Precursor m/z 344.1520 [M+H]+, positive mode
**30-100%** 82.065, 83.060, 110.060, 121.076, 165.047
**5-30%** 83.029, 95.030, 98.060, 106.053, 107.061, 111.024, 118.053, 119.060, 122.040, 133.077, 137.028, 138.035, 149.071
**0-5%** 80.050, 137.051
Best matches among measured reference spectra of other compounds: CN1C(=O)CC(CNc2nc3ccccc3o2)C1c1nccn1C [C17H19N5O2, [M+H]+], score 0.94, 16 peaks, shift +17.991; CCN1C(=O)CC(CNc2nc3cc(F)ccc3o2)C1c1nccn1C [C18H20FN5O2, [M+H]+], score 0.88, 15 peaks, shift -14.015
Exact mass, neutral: 343.1445
Formula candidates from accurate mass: C17H18FN5O2 (+0.8 ppm), C11H24Cl2FN7 (-2.1 ppm), C13H26FNO6S (-5.1 ppm), C14H24F3NO3S (+5.3 ppm), C19H21NO5 (+8.0 ppm); 49 CHNOPSFCl formulas within 10 ppm
Molecular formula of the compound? C17H18FN5O2
Fragmentation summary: 165.047 C8H6FN2O+, 121.076 C7H9N2+, 110.060 C6H8NO+, 83.060 C4H7N2+, 82.065 C5H8N+
Output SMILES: CN1C(=O)CC(CNc2nc3cc(F)ccc3o2)C1c1nccn1C
Instrument: Bruker timsTOF Pro 2
Which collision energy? 60 eV
CCS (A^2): 179.1
